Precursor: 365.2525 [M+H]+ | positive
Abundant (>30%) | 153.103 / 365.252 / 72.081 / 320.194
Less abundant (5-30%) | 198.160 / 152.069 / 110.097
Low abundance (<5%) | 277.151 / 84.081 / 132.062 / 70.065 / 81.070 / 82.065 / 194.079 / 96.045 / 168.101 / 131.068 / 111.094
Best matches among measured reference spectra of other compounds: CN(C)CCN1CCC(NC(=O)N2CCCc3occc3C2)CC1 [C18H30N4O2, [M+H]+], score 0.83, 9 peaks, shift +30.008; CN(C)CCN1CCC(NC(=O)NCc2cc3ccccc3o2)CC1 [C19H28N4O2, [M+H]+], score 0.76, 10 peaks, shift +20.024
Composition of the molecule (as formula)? C17H31F3N4O
Which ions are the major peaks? 320.194 C15H25F3N3O+, 198.160 C10H20N3O+, 153.103 C8H13N2O+, 152.069 C6H9F3N+, 110.097 C7H12N+, 72.081 C4H10N+
Parent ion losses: C2H7N (dimethylamine or ethylamine) to 320.194
Characteristic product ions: 84.081 = tetrahydropyridinium (piperidine type)
What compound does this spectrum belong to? N-{1-[2-(dimethylamino)ethyl]piperidin-4-yl}-2,2-dimethyl-3-(trifluoromethyl)pyrrolidine-1-carboxamide
Predicted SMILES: N1(C(=O)NC2CCN(CCN(C)C)CC2)CCC(C(F)(F)F)C1(C)C
Instrument: Bruker timsTOF Pro 2
Collision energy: stepped 20/40/60 eV
Collision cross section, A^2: 182.6
